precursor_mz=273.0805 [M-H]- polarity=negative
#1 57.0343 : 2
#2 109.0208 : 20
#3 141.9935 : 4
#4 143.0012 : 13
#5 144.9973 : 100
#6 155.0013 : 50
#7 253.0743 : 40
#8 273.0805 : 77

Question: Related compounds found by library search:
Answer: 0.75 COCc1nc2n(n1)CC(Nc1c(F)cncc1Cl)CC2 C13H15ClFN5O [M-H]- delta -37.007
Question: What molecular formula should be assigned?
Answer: C12H16ClFN2O2
Question: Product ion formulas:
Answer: 253.0743 C12H14ClN2O2-, 144.9973 C5H3ClFN2-, 109.0208 C5H2FN2-
Question: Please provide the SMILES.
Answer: c1(NCCC2(O)CCOCC2)c(F)cncc1Cl
Question: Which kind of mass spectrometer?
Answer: Orbitrap ID-X
Question: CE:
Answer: NCE 20/30/60 merged
